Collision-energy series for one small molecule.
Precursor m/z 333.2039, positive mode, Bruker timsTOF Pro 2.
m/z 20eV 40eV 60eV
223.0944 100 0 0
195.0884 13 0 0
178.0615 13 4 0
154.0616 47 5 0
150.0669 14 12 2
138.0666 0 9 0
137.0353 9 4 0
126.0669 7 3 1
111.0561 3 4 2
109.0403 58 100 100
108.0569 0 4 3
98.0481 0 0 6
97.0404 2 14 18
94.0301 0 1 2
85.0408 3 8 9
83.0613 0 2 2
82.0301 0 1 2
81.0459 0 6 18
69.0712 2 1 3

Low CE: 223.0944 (C8H11N6O2+) most intense. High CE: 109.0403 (C5H5N2O+) most intense.
ADDUCT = [M+H]+
FRAGMENTS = 223.0944 C8H11N6O2+, 150.0669 C7H8N3O+, 109.0403 C5H5N2O+, 97.0404 C4H5N2O+, 81.0459 C4H5N2+
FORMULA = C16H24N6O2
SMILES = Cc1nnc(Cn2nnc(C(=O)NC3CCCCCCC3)c2C)o1
